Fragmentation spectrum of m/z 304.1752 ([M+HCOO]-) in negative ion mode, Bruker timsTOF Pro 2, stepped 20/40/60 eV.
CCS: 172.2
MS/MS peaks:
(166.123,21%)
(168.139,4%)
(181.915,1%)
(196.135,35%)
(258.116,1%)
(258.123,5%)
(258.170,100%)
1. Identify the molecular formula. C13H25NO4
2. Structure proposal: CCC(C)C(=O)NCC1(OCCO)CCOCC1
